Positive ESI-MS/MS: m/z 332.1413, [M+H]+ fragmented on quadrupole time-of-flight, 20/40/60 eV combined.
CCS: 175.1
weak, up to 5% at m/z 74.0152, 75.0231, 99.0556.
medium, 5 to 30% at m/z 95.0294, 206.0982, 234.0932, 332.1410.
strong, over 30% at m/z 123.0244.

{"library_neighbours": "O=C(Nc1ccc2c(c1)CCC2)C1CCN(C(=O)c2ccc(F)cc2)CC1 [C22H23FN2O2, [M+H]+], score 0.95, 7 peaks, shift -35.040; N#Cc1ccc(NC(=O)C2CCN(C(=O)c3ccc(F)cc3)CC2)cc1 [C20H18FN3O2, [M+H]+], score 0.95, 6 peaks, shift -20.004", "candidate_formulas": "C10H18FN9OS (+0.4 ppm), C17H18FN3O3 (+2.4 ppm), C10H26N3O5PS (+2.9 ppm), C15H20F3N3S (+3.1 ppm), C8H23FN7O2PS (-4.6 ppm); 56 CHNOPSFCl formulas within 10 ppm", "formula": "C17H18FN3O3", "fragments": "234.0932 C13H13FNO2+; 206.0982 C12H13FNO+; 123.0244 C7H4FO+; 95.0294 C6H4F+; 75.0231 C6H3+", "groups": "amide; benzene ring; piperidine; aryl fluoride", "smiles": "Cc1cc(NC(=O)C2CCN(C(=O)c3ccccc3F)CC2)no1"}
